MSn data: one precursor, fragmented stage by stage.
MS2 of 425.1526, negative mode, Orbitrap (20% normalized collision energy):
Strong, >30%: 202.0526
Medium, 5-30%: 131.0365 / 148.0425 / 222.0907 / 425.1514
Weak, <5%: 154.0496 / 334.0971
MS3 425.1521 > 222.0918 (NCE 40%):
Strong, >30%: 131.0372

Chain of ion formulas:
C23H25N2O4S- -(C8H13NO3S)-> C15H12NO-
Adduct: [M-H]-
Formula: C23H26N2O4S
Smiles: c1(COc2ccc3ccn(CCC(=O)NC(CCSC)C(=O)O)c3c2)ccccc1
